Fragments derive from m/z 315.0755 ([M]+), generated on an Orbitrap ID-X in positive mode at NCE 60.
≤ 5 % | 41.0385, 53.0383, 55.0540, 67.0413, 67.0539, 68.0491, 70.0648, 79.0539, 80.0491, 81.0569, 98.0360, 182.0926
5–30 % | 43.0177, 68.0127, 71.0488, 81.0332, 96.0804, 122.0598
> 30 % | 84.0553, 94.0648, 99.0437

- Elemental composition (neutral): C11H15N4O5S+
- Predicted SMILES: C[n+]1ccn(CC2(C)C(C(=O)O)N3C(=O)CC3S2(=O)=O)n1
